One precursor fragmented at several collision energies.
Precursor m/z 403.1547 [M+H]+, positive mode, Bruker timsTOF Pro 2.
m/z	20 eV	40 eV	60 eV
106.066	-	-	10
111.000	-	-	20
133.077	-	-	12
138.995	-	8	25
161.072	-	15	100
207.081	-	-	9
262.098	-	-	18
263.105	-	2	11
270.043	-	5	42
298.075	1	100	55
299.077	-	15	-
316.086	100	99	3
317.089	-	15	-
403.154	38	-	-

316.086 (C16H15ClN3O2+) dominates at low energy and 161.072 (C9H9N2O+) at high energy.
1. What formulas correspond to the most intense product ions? 316.086 C16H15ClN3O2+, 298.075 C16H13ClN3O+, 270.043 C14H9ClN3O+, 161.072 C9H9N2O+, 138.995 C7H4ClO+, 133.077 C8H9N2+, 111.000 C6H4Cl+
2. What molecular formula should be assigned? C20H23ClN4O3
3. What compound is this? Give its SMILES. O=C(NCC1CCn2ncc(C(=O)N3CCOCC3)c2C1)c1cccc(Cl)c1
